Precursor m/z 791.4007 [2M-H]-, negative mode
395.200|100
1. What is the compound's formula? C23H28N2O4
2. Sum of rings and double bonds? 11
3. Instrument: Bruker timsTOF Pro 2
4. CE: 20 eV
5. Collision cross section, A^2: 279.6
